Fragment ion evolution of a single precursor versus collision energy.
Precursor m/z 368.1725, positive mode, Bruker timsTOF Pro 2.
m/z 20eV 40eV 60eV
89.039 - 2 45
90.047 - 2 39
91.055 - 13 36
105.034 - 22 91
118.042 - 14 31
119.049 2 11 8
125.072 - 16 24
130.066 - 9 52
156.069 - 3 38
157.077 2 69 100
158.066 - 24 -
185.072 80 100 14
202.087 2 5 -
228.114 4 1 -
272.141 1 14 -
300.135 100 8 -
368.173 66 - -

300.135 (C16H18N3O3+) is most intense at low collision energy but is overtaken by 157.077 (C10H9N2+) at high collision energy.
Which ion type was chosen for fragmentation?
[M+H]+
What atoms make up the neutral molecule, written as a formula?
C19H21N5O3
In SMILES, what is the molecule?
CCc1nnc(C2CN(C(=O)c3ccc(Cn4cccn4)cc3)CCO2)o1
